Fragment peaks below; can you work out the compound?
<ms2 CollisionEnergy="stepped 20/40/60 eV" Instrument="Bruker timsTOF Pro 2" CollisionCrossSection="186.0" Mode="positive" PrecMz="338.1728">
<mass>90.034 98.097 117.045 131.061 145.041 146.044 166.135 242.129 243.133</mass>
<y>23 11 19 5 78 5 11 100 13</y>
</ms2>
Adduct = [M+H]+
Neutral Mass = 337.1651
Precursor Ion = C17H20N7O+
Fragments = 242.129 C14H16N3O+; 145.041 C8H5N2O+; 117.045 C7H5N2+; 98.097 C6H12N+; 90.034 C6H4N+
Formula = C17H19N7O
Rdbe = 12
Groups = amide, benzene ring, piperidine, pyrazole
Smiles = c1cc(-n2cnnn2)ccc1C(=O)N1CCCCC1Cn1cccn1
